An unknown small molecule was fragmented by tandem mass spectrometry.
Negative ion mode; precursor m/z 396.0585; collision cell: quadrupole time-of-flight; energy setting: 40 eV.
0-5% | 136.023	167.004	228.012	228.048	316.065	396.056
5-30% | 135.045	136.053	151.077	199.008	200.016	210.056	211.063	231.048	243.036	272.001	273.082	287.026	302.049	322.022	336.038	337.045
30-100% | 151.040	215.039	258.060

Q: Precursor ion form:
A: [M-H]-
Q: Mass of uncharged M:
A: 397.0654
Q: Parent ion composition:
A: C17H18NO6S2-
Q: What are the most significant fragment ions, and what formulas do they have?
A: 337.045 C15H15NO4S2-, 322.022 C14H12NO4S2-, 302.049 C15H12NO4S-, 287.026 C14H9NO4S-, 258.060 C14H12NO2S-, 215.039 C9H11O4S-, 199.008 C8H7O4S-, 135.045 C8H7O2-
Q: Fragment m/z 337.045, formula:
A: C15H15NO4S2-
Q: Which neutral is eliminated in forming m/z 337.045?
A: C2H3O2
Q: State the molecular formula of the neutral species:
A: C17H19NO6S2
Q: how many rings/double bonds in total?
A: 9
Q: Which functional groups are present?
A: carboxylic acid, methoxy, aniline nitrogen, sulfonamide, thioether, benzene ring
Q: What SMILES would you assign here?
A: COc1cc(C)c(S(=O)(=O)Nc2ccc(C(=O)O)cc2SC)cc1OC
